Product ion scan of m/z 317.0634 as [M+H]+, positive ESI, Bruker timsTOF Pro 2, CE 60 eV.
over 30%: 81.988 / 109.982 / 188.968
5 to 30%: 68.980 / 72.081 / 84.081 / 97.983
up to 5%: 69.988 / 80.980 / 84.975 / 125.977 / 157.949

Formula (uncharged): C12H16N2O4S2. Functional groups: amide; sulfone; pyrrolidine; thiophene. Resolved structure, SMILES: CS(=O)(=O)c1cc(C(=O)NCC(=O)N2CCCC2)cs1. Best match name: 5-methanesulfonyl-N-[2-oxo-2-(pyrrolidin-1-yl)ethyl]thiophene-3-carboxamide.
